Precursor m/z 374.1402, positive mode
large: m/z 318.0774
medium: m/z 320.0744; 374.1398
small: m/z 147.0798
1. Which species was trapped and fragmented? [M+H]+
2. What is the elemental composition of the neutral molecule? C16H19N7O2S
3. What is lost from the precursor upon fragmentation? C4H8 (butene) to 318.0774
4. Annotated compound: N-(1-tert-butyl-4-cyano-1H-pyrazol-3-yl)-1,3-dimethyl-1H-pyrazolo[3,4-b]pyridine-5-sulfonamide
5. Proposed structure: Cc1nn(C)c2ncc(S(=O)(=O)Nc3nn(C(C)(C)C)cc3C#N)cc12
6. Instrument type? Bruker timsTOF Pro 2
7. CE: 20 eV
8. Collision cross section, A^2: 190.9
